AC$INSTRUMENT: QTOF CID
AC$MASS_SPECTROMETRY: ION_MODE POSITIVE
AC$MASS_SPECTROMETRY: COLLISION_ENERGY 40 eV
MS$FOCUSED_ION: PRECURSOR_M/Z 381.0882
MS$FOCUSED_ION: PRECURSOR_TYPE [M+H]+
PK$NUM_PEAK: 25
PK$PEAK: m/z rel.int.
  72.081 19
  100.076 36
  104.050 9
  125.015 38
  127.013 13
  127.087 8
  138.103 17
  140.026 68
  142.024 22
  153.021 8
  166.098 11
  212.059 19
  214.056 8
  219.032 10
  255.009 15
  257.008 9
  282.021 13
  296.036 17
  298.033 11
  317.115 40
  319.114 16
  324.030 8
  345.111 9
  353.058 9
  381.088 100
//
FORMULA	C17H18Cl2N4O2
SMILES	CCN1CCN(c2cnn(-c3ccc(C)c(Cl)c3)c(=O)c2Cl)CC1=O
